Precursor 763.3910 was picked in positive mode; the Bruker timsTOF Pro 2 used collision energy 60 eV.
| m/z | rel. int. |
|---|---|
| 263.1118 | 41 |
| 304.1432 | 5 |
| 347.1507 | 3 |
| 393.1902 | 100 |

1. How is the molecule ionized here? [2M+Na]+
2. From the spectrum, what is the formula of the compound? C20H26N4O3
3. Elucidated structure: C(C)OC(=O)NCCC(=O)Nc1c(C)cnn1C1CCCc2ccccc21
